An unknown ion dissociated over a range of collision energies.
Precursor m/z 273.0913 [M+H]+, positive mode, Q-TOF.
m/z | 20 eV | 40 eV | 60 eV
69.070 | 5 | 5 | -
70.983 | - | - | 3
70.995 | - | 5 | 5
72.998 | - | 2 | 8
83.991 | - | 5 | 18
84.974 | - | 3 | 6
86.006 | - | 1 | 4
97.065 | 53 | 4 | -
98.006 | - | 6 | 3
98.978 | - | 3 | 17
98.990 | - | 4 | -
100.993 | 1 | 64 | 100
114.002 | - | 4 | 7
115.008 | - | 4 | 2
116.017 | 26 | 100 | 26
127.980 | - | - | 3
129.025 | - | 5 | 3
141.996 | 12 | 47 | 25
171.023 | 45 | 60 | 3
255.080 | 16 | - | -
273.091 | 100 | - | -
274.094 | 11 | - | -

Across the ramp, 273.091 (C11H17N2O4S+) is the base peak at the low end and 100.993 (C3H3NOS+) at the high end.
FRAGMENTS	255.080 C11H15N2O3S+, 171.023 C6H7N2O2S+, 141.996 C5H4NO2S+, 116.017 C4H6NOS+, 100.993 C3H3NOS+, 98.978 C3HNOS+, 97.065 C6H9O+, 83.991 C3H2NS+
FORMULA	C11H16N2O4S
NAME	2-{[(3-methoxy-1,2-thiazol-5-yl)formamido]methyl}pentanoic acid
SMILES	CCCC(CNC(=O)c1cc(OC)ns1)C(=O)O
